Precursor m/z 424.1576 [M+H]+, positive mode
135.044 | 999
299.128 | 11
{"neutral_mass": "423.1504", "candidate_formulas": "C24H25NO4S (-0.2 ppm), C14H29ClF3N5S2 (-0.4 ppm), C17H31ClN3O3PS (-2.1 ppm), C14H26N5O8P (-3.7 ppm); 85 CHNOPSFCl formulas within 5 ppm", "formula": "C24H25NO4S", "fragments": "135.044 C8H7O2+", "groups": "ketone; methoxy; aniline nitrogen; thioether; benzene ring", "smiles": "COc1ccc(C(=O)CC(Sc2ccccc2N)c2ccc(OC)c(OC)c2)cc1", "instrument": "Orbitrap ID-X", "collision_energy": "NCE 15%"}
